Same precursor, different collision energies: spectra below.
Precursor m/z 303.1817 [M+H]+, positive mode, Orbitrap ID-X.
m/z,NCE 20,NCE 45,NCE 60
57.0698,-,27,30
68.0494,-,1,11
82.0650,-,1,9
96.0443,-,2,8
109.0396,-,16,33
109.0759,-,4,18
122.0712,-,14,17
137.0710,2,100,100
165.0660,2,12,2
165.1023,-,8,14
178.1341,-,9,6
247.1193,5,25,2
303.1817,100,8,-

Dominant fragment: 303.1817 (C16H23N4O2+) at low energy, 137.0710 (C7H9N2O+) at high energy.
FORMULA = C16H22N4O2
SMILES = COc1ccc(N(C)C(=O)c2cc(C(C)(C)C)nn2C)cn1
